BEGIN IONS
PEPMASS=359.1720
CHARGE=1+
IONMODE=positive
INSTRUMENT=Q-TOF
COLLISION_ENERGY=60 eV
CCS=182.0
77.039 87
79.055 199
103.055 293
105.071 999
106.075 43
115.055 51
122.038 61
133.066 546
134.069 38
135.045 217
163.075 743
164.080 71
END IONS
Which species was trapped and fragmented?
[M+H]+
Anyone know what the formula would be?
C18H22N4O4
Structural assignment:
COC1CN(C(=O)C(C)(C)c2ccc3c(c2)OCO3)CC1c1c[nH]nn1
